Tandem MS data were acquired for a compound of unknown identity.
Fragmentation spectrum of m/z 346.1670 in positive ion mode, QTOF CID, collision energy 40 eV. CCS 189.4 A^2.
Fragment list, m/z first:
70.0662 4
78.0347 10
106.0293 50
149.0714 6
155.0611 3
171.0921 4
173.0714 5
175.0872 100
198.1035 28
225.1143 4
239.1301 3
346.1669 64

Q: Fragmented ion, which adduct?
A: [M+H]+
Q: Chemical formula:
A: C20H19N5O
Q: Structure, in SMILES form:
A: O=C(c1ccncc1)N1CCN(c2ccnc(-c3ccccc3)n2)CC1
